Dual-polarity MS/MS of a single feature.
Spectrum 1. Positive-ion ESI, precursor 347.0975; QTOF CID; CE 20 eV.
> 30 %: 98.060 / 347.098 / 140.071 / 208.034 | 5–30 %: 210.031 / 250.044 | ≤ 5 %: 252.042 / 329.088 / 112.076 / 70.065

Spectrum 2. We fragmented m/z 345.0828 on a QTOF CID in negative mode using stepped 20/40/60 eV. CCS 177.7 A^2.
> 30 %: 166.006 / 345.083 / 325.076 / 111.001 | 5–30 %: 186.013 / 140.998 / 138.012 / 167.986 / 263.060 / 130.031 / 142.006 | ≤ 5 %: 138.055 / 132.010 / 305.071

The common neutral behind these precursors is 346.0902 from 347.0975 as [M+H]+, 346.0901 from 345.0828 as [M-H]-.
Q: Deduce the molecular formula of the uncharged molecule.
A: C15H17ClF2N2O3
Q: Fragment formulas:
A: from the [M+H]+ precursor, 250.044 C10H11ClF2NO2+, 208.034 C8H9ClF2NO+, 98.060 C5H8NO+
Q: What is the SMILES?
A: O=C(CC1CCCC(=O)N1)Nc1ccc(Cl)cc1OCC(F)F
